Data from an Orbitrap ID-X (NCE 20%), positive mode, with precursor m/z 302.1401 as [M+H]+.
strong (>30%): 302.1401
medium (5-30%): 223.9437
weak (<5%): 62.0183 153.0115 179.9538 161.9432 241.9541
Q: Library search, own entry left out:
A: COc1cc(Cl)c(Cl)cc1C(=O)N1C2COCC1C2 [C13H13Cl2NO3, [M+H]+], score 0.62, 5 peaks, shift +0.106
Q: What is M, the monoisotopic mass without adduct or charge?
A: 301.1327
Q: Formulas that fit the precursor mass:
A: C18H15N5 (+0.3 ppm), C11H25Cl2N3O2 (+1.5 ppm), C10H25ClN3O3P (+2.1 ppm), C9H21ClFN5O3 (+3.7 ppm), C7H18ClF2N9 (-4.5 ppm); 16 CHNOPSFCl formulas within 5 ppm
Q: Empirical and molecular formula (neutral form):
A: C18H15N5
Q: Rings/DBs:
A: 14
